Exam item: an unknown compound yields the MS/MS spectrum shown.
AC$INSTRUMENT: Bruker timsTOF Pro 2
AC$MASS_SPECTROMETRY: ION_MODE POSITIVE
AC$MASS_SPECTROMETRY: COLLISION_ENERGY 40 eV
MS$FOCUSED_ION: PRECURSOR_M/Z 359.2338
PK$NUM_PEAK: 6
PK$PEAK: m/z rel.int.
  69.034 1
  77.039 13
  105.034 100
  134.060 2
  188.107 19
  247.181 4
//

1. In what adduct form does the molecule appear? [M+H]+
2. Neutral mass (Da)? 358.2256
3. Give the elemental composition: C21H30N2O3
4. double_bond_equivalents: 8
5. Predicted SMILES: CCCN(C(=O)C1CCOC1C)C1CCN(C(=O)c2ccccc2)CC1
